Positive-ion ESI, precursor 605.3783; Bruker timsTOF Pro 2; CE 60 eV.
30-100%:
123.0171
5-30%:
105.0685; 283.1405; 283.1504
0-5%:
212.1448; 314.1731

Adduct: [2M+Na]+. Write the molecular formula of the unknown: C16H25N3O2. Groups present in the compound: amide, imide, secondary amine, urea, benzene ring. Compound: 3-methyl-1-{2-[(2-methyl-2-phenylpentan-3-yl)amino]acetyl}urea. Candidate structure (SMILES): CCC(NCC(=O)NC(=O)NC)C(C)(C)c1ccccc1.
